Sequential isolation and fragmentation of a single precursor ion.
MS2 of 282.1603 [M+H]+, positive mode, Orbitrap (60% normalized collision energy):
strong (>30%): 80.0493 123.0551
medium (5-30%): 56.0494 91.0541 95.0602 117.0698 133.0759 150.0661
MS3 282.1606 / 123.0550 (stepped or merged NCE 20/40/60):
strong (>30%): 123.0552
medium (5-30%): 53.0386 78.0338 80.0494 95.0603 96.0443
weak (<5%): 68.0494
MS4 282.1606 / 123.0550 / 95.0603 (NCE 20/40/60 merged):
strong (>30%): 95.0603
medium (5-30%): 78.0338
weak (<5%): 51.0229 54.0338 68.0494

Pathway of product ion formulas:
C17H20N3O+, minus C11H13N gives C6H7N2O+, minus CO gives C5H7N2+
FORMULA	C17H19N3O
SMILES	NC(=O)c1cnccc1N1CCC(c2ccccc2)CC1
